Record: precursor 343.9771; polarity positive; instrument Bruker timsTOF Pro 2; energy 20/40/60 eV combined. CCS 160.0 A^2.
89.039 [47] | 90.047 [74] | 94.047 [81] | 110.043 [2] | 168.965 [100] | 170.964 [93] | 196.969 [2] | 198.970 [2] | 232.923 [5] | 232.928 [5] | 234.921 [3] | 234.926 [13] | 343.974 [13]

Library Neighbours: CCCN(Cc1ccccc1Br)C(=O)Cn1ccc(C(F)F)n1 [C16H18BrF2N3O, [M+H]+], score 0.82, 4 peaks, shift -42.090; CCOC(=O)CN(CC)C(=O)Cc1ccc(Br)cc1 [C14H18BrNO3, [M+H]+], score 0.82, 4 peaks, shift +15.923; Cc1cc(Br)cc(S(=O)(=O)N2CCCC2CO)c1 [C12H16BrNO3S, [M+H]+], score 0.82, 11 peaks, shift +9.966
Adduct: [M+H]+
Neutral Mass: 342.9689
Formula: C10H12BrF2NO3S
Fragments: 168.965 C7H6Br+, 94.047 C3H6F2N+, 90.047 C7H6+, 89.039 C7H5+
Smiles: Cc1c(Br)cccc1S(=O)(=O)NCC(F)(F)CO
Name: 3-bromo-N-(2,2-difluoro-3-hydroxypropyl)-2-methylbenzene-1-sulfonamide
